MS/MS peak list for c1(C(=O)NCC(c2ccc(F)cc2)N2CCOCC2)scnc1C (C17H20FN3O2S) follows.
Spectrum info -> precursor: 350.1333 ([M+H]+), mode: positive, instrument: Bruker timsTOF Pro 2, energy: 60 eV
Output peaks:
#m/z intensité attribution
70.9952 0.190
88.0758 0.026 C4H10NO+
98.0064 0.391 C4H4NS+
126.0014 1.000
127.9978 0.061
